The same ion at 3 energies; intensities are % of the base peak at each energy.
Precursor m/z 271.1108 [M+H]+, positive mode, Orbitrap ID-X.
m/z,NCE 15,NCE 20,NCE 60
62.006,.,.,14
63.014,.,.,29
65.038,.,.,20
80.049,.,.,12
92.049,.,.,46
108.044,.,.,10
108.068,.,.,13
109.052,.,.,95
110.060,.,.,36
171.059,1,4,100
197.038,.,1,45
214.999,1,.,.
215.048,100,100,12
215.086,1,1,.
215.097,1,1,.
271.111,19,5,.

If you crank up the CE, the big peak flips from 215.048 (C8H11N2O3S+) to 171.059 (C7H11N2OS+).
1. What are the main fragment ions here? 215.048 C8H11N2O3S+, 197.038 C8H9N2O2S+, 171.059 C7H11N2OS+, 110.060 C6H8NO+, 109.052 C6H7NO+, 92.049 C6H6N+, 80.049 C5H6N+, 65.038 C5H5+
2. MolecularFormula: C12H18N2O3S
3. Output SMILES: CC(C)(C)OC(=O)Nc1cccc(S(C)(=N)=O)c1
